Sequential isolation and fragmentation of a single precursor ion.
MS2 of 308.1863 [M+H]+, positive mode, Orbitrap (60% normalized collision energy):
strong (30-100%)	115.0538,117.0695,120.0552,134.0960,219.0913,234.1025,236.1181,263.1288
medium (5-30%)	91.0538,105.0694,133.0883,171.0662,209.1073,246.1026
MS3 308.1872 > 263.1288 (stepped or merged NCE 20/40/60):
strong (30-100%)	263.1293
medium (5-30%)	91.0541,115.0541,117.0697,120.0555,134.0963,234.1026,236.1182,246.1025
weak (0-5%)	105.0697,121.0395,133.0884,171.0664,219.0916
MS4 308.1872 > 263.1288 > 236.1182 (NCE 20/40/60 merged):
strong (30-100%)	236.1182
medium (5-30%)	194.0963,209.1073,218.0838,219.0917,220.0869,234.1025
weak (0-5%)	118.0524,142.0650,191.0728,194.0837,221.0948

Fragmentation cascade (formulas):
C18H22N5+ -(C2H7N)-> C16H15N4+ -(CHN)-> C15H14N3+
{"formula": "C18H21N5", "smiles": "Cc1ccc(C(CNc2ncnc3ncccc23)N(C)C)cc1"}
